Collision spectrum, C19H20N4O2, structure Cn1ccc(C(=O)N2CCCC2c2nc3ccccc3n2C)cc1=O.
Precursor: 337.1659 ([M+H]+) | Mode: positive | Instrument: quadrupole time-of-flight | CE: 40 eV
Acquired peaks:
{80.0499, 29} (C5H6N+), {108.0447, 49} (C6H6NO+), {133.0763, 64} (C8H9N2+), {136.0396, 172} (C7H6NO2+), {169.0762, 49} (C11H9N2+), {170.0841, 145} (C11H10N2+), {183.0919, 27} (C12H11N2+), {185.1078, 1000} (C12H13N2+).
